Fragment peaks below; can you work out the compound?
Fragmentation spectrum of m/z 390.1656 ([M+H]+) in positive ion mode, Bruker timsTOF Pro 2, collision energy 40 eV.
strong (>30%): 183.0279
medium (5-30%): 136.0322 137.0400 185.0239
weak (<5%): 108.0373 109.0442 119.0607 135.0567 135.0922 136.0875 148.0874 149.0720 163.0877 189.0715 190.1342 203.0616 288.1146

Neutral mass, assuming [M+H]+: 390.1656 - 1.0073 = 389.1583 Da.
Searched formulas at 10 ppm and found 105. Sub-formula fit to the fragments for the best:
C18H18F3N7 +1.9 ppm, 98%
C20H24FN3O2S +2.6 ppm, 100%
C12H20FN9O5 +3.0 ppm, 99%
Highest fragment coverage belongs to C20H24FN3O2S, which deviates by +2.6 ppm and has RDBE 10.
Working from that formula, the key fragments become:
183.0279 C9H8FOS+, loss of C11H17N3O
137.0400 C8H6FO+, loss of C12H19N3OS
Q: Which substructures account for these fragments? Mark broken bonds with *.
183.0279 *C(=O)c1ccc(F)c(CSC)c1
137.0400 *Cc1cc(C(*)=O)ccc1F
Formula C20H24FN3O2S - structure CSCc1cc(C(=O)NC2CCOC2c2cnn(CC3CC3)c2)ccc1F.
